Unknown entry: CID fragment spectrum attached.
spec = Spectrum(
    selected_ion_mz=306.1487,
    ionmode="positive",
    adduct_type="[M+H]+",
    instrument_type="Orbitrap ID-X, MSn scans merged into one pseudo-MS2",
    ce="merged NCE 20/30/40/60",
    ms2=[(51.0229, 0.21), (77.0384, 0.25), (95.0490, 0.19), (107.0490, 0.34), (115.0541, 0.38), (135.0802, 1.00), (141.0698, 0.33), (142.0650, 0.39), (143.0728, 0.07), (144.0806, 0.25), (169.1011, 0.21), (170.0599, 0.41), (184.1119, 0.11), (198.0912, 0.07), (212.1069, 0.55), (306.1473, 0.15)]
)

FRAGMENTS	212.1069 C14H14NO+, 170.0599 C11H8NO+, 144.0806 C10H10N+, 142.0650 C10H8N+, 135.0802 C9H11O+, 115.0541 C9H7+, 107.0490 C7H7O+, 77.0384 C6H5+
DIAGNOSTIC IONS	77.0384 = phenyl
FORMULA	C20H19NO2
RDBE	12
GROUPS	amide, benzene ring
SMILES	CCC(Oc1ccccc1)C(=O)Nc1cccc2ccccc12
